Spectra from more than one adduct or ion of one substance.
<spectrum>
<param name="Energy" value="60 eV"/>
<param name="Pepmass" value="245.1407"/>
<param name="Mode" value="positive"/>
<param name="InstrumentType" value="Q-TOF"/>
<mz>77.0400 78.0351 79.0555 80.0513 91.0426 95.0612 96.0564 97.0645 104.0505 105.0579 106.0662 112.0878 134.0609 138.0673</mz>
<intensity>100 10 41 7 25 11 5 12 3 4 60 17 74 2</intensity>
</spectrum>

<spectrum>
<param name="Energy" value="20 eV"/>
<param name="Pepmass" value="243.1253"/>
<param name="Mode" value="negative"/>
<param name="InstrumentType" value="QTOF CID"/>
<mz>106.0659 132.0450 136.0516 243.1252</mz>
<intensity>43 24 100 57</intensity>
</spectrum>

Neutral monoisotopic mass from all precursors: 244.1334 from 245.1407 as [M+H]+; 244.1326 from 243.1253 as [M-H]-.
Question: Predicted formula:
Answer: C13H16N4O
Question: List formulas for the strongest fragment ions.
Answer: from the [M-H]- precursor, 136.0516 C6H6N3O-, 132.0450 C8H6NO-, 106.0659 C7H8N-
Question: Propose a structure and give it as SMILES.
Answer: c1(CC(=O)Nc2[nH]nc(C)c2C)cncc(C)c1
Question: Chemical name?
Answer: N-(3,4-dimethyl-1H-pyrazol-5-yl)-2-(5-methylpyridin-3-yl)acetamide
